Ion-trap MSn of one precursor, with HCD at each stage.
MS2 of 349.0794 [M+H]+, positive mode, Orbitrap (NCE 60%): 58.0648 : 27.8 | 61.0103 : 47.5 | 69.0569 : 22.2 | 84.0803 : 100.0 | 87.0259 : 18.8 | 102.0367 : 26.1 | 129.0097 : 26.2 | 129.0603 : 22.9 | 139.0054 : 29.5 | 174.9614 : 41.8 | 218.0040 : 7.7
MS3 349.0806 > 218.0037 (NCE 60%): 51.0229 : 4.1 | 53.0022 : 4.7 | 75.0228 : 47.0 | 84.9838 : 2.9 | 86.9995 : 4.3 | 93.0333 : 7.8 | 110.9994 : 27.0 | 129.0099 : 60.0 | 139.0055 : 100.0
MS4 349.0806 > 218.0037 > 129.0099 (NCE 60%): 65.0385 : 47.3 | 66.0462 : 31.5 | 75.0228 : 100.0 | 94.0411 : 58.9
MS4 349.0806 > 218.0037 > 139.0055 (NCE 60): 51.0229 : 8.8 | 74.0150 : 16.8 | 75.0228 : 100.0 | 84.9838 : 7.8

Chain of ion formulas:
C14H22ClN2O2S2+ -(C6H13NS)-> C8H9ClNO2S+
Neutral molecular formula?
C14H21ClN2O2S2
Structure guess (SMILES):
c1c(Cl)cccc1S(=O)(=O)N1CCCSCC1CN(C)C
